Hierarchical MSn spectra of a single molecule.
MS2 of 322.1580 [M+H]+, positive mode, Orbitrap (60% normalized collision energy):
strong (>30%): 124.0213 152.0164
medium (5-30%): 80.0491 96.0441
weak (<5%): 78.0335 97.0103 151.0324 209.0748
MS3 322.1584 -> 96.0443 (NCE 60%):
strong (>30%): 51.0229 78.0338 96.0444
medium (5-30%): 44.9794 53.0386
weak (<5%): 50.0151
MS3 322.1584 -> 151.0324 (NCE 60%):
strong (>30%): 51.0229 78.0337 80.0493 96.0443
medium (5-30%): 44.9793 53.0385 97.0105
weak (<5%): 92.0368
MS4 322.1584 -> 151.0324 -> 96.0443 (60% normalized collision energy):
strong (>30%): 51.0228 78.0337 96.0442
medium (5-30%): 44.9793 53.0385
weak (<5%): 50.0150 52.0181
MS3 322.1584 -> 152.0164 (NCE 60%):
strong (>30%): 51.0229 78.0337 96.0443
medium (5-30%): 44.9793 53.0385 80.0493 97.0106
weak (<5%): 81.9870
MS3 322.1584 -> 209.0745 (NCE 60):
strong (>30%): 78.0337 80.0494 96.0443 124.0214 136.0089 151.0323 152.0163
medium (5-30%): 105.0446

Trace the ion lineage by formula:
C16H24N3O2S+ -(C11H18N2OS)-> C5H6NO+
C16H24N3O2S+ -(C9H17NO2)-> C7H7N2S+
C16H24N3O2S+ -(C9H18N2O)-> C7H6NOS+
C16H24N3O2S+ -(C6H11NO)-> C10H13N2OS+
Neutral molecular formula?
C16H23N3O2S
Write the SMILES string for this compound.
CSc1ncccc1C(=O)N1CCCN(C2CCOC2)CC1
